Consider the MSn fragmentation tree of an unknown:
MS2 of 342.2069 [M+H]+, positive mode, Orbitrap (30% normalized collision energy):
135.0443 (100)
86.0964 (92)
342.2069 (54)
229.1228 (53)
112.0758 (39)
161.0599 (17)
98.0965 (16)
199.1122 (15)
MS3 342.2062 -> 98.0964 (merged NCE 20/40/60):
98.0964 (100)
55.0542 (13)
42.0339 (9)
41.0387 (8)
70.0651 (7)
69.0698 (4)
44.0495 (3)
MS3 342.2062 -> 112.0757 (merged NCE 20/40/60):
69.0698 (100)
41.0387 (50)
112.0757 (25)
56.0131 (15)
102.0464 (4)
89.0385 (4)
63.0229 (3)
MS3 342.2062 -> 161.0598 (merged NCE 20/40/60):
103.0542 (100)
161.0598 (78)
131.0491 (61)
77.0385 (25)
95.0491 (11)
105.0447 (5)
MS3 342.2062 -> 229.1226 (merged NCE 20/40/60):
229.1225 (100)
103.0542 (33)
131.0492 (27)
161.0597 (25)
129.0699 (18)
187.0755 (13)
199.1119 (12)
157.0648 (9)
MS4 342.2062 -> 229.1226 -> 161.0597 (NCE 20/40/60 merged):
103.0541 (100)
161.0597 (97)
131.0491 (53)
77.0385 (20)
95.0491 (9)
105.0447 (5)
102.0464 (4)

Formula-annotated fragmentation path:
C21H28NO3+ -(C15H16O3)-> C6H12N+
C21H28NO3+ -(C15H18O2)-> C6H10NO+
C21H28NO3+ -(C11H19NO)-> C10H9O2+
C21H28NO3+ -(C6H11NO)-> C15H17O2+ -(C5H8)-> C10H9O2+
formula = C21H27NO3
np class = Alkaloids > Lysine alkaloids
smiles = c12ccc(C=CCCCCC=CC(=O)N3CCCCC3)cc1OCO2
name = Pipernonaline
main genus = Piper
